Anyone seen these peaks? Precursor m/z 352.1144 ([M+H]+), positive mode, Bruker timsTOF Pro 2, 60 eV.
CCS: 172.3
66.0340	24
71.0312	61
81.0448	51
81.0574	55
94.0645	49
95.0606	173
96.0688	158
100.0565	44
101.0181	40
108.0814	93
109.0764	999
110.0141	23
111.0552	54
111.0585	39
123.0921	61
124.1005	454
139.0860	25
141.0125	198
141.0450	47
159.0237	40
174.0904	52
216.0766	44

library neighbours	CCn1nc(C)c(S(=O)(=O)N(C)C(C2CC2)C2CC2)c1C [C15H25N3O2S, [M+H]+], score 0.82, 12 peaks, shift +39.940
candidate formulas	C13H17ClF3N5O (-0.7 ppm), C13H19F2N3O4S (+2.0 ppm), C21H18FNOS (-6.2 ppm), C12H18F5NO5 (-9.7 ppm); 92 CHNOPSFCl formulas within 10 ppm
formula	C13H19F2N3O4S
smiles	CCn1nc(C)c(S(=O)(=O)N2CCC(C(=O)O)C(F)(F)C2)c1C
